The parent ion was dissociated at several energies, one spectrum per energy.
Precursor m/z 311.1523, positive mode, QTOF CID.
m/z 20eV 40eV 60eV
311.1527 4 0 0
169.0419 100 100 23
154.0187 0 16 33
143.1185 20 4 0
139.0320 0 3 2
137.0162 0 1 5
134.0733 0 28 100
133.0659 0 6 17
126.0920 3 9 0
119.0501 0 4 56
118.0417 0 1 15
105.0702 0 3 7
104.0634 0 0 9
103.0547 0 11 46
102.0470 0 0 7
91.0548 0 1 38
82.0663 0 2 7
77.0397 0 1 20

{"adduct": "[M+H]+", "fragments": "169.0419 C9H10ClO+, 154.0187 C8H7ClO+, 143.1185 C7H15N2O+, 133.0659 C9H9O+, 119.0501 C8H7O+, 103.0547 C8H7+, 91.0548 C7H7+, 77.0397 C6H5+", "formula": "C16H23ClN2O2", "smiles": "COc1ccc(C(C)N2CCC(CC(N)=O)CC2)cc1Cl"}
